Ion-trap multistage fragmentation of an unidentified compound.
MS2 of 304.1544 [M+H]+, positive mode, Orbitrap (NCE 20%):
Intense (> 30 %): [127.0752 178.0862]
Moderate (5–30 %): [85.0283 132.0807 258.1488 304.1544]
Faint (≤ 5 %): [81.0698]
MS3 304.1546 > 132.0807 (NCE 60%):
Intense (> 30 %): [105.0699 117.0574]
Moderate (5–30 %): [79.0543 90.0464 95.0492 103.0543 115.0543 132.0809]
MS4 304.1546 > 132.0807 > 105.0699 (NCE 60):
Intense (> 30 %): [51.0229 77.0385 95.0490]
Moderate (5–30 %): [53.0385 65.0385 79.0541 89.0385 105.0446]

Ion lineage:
C17H22NO4+ -(C8H12O4)-> C9H10N+ -(CHN)-> C8H9+
- Proposed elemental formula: C17H21NO4
- SMILES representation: O=C(O)C1c2ccccc2CCN1C(=O)CCC1CCCO1
